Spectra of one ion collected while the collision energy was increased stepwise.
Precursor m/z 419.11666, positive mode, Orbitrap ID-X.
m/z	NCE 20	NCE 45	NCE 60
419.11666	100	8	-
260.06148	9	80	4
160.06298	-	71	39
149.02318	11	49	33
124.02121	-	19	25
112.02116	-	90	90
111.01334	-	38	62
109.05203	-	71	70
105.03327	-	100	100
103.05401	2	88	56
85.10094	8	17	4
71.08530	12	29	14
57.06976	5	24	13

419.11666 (C22H19N4O3S+) dominates at low energy and 105.03327 (C7H5O+) at high energy.
Question: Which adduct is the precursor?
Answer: [M+H]+
Question: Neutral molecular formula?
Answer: C22H18N4O3S
Question: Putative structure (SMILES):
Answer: O=C(CSc1ccncc1)Nc1ccc(OCc2nnc(-c3ccccc3)o2)cc1
Question: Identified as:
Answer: N-{4-[(5-PHENYL-1,3,4-OXADIAZOL-2-YL)METHOXY]PHENYL}-2-(PYRIDIN-4-YLSULFANYL)ACETAMIDE
